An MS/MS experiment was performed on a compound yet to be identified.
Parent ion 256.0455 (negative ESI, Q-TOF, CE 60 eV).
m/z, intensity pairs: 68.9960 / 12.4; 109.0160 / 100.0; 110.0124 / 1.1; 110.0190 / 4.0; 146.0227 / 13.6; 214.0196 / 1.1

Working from [M-H]-: M = 256.0455 + 1.0073 = 257.0528 Da.
Mass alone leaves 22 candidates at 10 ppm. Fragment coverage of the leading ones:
C9H6F3N5O +1.3 ppm, 99%
C6H7F4N5O2 -3.2 ppm, 99%
C7H11F3N3O2P -5.1 ppm, 99%
C8H11ClF3N3O -5.8 ppm, 99%
Explained-intensity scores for C9H6F3N5O and C6H7F4N5O2 are indistinguishable; the molecular formula is C9H6F3N5O (+1.3 ppm, RDBE 8).
Top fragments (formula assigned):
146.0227 C6H3F3N-, loss of C3H2N4O
109.0160 C3HN4O-, loss of C6H4F3N
68.9960 CF3-, loss of C8H5N5O
Substructure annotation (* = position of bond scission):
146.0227 *c1ccc(C(F)(F)F)nc1
109.0160 *C(=O)Nc1nnc[nH]1
68.9960 *C(F)(F)F
ID: C(F)(F)(F)c1ccc(C(=O)Nc2nnc[nH]2)cn1  FORMULA: C9H6F3N5O
